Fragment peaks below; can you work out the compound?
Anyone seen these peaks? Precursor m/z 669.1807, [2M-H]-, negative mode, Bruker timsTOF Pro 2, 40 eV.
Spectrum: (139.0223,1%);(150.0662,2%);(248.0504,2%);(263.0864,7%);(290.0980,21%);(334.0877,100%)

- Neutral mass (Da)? 335.0940
- Give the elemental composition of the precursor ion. C30H33N6O8S2-
- Molecular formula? C15H17N3O4S
- Sum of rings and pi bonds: 9
- What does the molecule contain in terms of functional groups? carboxylic acid; amide; thiophene; pyrazole
- Putative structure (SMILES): CC(C)(C(=O)O)n1cc(NC(=O)c2cc3c(s2)CCOC3)cn1
